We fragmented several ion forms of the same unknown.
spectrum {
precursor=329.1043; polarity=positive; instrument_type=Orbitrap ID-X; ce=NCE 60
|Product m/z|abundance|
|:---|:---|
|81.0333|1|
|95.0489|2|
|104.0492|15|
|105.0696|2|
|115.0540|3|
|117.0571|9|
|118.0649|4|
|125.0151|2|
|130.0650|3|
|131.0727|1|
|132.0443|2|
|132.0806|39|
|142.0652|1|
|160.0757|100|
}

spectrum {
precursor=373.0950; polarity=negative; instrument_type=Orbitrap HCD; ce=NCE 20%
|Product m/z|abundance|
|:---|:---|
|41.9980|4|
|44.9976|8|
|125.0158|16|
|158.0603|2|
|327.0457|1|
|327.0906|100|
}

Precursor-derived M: 328.0970 from 329.1043 as [M+H]+; 328.0968 from 373.0950 as [M+HCOO]-.
Question: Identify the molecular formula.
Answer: C18H17ClN2O2
Question: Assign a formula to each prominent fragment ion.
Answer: from the [M+HCOO]- precursor, 327.0906 C18H16ClN2O2-, 125.0158 C7H6Cl-, 41.9980 CNO-
Question: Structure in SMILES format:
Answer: O=C(Cc1ccc(Cl)cc1)NC1CC(=O)N(c2ccccc2)C1
Question: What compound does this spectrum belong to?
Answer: 2-(4-chlorophenyl)-N-(5-oxo-1-phenylpyrrolidin-3-yl)acetamide
